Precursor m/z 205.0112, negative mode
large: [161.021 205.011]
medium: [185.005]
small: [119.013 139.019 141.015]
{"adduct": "[M-H]-", "formula": "C8H5F3O3", "rdbe": "5", "smiles": "O=C(O)c1ccc(C(F)(F)F)c(O)c1", "instrument": "Orbitrap ID-X", "collision_energy": "NCE 20"}
